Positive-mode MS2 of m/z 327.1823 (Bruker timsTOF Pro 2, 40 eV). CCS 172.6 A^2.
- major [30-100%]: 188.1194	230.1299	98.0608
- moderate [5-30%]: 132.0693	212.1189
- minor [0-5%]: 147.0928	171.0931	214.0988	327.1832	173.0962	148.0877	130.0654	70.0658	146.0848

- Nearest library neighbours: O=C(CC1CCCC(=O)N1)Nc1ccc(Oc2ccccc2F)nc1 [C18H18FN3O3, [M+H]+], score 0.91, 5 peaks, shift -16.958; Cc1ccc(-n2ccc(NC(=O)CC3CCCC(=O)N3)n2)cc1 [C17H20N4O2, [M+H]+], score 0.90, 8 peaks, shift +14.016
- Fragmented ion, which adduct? [M+H]+
- Which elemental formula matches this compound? C18H22N4O2
- Exercise: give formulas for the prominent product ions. 230.1299 C13H16N3O+, 188.1194 C11H14N3+, 98.0608 C5H8NO+
- Structure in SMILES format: Cc1cc(C)n(-c2cccc(NC(=O)CC3CCCC(=O)N3)c2)n1
- Which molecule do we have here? N-[3-(3,5-dimethyl-1H-pyrazol-1-yl)phenyl]-2-(6-oxopiperidin-2-yl)acetamide
